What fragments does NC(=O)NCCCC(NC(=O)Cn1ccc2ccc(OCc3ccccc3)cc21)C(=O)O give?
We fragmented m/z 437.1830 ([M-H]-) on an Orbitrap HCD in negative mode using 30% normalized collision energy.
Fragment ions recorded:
#ProductMz | relative abundance
41.9980 | 5
131.0365 | 39
131.0815 | 100
132.0445 | 7
144.0446 | 8
145.0526 | 5
157.0612 | 4
174.0869 | 37
259.1307 | 6
303.1202 | 21
350.1857 | 9
394.1750 | 61
